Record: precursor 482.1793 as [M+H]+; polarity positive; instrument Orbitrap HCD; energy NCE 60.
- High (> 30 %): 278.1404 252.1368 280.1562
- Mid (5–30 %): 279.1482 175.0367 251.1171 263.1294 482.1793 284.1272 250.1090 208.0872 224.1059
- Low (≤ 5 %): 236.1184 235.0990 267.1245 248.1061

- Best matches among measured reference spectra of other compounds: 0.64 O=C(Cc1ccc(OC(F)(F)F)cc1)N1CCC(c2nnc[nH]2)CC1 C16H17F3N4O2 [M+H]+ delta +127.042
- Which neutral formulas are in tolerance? C13H32ClN7O8S (-0.3 ppm), C25H22F3N5O2 (-1.1 ppm), C16H24F4N9O2P (-1.3 ppm), C15H32FN3O11S (-4.4 ppm); 138 CHNOPSFCl formulas within 5 ppm
- Chemical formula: C25H22F3N5O2
- m/z 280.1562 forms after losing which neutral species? C9H5F3O2
- Suggested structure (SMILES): c12cc(-c3cn(CC)c4ncnc(N)c34)ccc1N(C(=O)Cc1cccc(OC(F)(F)F)c1)CC2
- Name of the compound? RIPK1-IN-7
